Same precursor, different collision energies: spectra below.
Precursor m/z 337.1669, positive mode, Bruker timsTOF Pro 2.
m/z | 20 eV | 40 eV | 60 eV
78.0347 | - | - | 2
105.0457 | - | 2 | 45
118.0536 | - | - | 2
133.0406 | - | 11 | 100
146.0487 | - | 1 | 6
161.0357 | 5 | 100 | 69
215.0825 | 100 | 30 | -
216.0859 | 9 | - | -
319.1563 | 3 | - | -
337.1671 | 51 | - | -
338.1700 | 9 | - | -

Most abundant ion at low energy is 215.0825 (C12H11N2O2+); at high energy it is 133.0406 (C7H5N2O+).
Question: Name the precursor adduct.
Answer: [M+H]+
Question: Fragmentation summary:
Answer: 215.0825 C12H11N2O2+; 161.0357 C8H5N2O2+; 133.0406 C7H5N2O+; 105.0457 C6H5N2+
Question: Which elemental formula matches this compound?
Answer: C19H20N4O2
Question: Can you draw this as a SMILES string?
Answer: Cc1cccc(CNC(=O)c2ccc3c(c2)[nH]c(=O)n3CC2CC2)n1
